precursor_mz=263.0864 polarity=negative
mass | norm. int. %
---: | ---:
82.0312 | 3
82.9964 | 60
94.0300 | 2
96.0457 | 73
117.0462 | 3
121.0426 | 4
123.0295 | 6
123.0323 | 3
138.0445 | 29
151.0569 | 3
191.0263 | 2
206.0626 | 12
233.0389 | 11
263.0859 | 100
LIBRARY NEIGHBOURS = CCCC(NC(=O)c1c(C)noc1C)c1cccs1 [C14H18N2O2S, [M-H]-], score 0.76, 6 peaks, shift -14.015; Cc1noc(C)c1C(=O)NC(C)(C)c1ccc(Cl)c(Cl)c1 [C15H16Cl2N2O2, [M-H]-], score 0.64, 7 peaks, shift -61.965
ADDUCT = [M-H]-
NEUTRAL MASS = 264.0932
CANDIDATE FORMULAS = C13H16N2O2S (+1.6 ppm), C9H16N2O7 (-7.9 ppm), C14H17O3P (+8.1 ppm); 24 CHNOPSFCl formulas within 10 ppm
FORMULA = C13H16N2O2S
SMILES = CCC(NC(=O)c1c(C)noc1C)c1cccs1
INSTRUMENT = Bruker timsTOF Pro 2
COLLISION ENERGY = stepped 20/40/60 eV
CCS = 160.3
